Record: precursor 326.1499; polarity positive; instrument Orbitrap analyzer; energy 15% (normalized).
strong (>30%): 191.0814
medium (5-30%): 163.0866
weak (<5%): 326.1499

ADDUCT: [M+H]+
FORMULA: C18H19N3O3
FRAGMENTS: 191.0814 C10H11N2O2+; 163.0866 C9H11N2O+
GROUPS: amide; ketone; benzene ring
SMILES: CC(=O)c1ccc(NC(=O)Cn2nc3c(cc2=O)CCCC3)cc1
